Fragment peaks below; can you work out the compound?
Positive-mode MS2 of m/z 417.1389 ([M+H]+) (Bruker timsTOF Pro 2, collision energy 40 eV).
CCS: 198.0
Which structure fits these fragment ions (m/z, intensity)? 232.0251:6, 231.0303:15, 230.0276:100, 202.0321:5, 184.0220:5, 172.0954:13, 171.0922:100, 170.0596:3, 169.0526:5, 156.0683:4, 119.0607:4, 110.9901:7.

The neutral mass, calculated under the [M+H]+ assumption, is 417.1389 - 1.0073 = 416.1316 Da.
Within 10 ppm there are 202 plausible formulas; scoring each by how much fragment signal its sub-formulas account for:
C18H23F3N4S2 0.0 ppm, 100%
C18H23F2N2O5P +0.9 ppm, 100%
C23H20N4O2S +2.2 ppm, 100%
No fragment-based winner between C23H20N4O2S and C18H23F3N4S2; C23H20N4O2S is assigned (+2.2 ppm, RDBE 16).
With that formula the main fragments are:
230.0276 C12H8NO2S+, loss of C11H13N3
202.0321 C11H8NOS+, loss of C12H13N3O
184.0220 C11H6NS+, loss of C12H15N3O2
171.0922 C11H11N2+, loss of C12H10N2O2S
156.0683 C10H8N2+, loss of C13H13N2O2S
119.0607 C7H7N2+, loss of C16H14N2O2S
110.9901 C5H3OS+, loss of C18H18N4O
Verdict: O=C(Nc1cccc(C(=O)N2CCCC2c2nc3ccccc3[nH]2)c1)c1cccs1 (formula C23H20N4O2S).
